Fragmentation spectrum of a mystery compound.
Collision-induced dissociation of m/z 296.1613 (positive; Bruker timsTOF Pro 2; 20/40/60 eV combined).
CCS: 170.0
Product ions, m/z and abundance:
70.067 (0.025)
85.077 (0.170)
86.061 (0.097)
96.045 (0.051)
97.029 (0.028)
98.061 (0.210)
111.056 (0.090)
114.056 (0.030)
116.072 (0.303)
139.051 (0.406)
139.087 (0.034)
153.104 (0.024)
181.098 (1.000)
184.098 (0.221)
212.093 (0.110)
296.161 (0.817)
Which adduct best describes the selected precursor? [M+H]+. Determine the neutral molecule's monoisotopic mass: 295.1532. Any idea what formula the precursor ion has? C14H22N3O4+. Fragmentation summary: 184.098 C9H14NO3+, 181.098 C9H13N2O2+, 139.051 C6H7N2O2+, 116.072 C5H10NO2+, 98.061 C5H8NO+. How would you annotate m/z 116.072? C5H10NO2+. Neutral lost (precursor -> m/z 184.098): C5H8N2O. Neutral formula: C14H21N3O4. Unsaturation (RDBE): 6. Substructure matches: carboxylic acid; amide; pyrrolidine. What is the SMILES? CCCc1noc(CCCC(=O)N2CCC(C(=O)O)C2)n1.
